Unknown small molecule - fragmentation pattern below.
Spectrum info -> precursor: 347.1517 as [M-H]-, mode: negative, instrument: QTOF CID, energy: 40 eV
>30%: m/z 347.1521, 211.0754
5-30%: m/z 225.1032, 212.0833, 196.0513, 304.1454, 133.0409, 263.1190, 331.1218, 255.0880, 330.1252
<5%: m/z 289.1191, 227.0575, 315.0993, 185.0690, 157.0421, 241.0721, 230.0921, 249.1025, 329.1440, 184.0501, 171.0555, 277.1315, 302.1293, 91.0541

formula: C20H20N4O2
smiles: C(C)c1c(C(N)=O)cnn1-c1ccc(NC(=O)c2ccc(C)cc2)cc1
